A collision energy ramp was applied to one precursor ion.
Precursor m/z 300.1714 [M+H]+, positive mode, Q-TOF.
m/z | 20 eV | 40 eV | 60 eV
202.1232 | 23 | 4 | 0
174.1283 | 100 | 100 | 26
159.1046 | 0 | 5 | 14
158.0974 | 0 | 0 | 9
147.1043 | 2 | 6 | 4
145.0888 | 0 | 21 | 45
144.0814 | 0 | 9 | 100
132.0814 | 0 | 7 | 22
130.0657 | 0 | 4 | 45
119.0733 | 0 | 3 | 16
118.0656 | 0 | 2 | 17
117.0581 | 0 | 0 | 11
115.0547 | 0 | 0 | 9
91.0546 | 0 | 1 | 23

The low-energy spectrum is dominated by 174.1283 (C12H16N+), the high-energy spectrum by 144.0814 (C10H10N+).
- Molecular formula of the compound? C17H21N3O2
- Elucidated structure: Cc1cc(NC(=O)C(C)Nc2cccc3c2CCCC3)no1
